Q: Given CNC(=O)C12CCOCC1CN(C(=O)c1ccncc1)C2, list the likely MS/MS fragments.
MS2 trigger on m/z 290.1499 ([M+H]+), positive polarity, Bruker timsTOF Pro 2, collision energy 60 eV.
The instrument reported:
79.0416/100 80.0494/79 183.0910/15 94.0655/11
78.0338/10 161.0708/10 105.0443/7
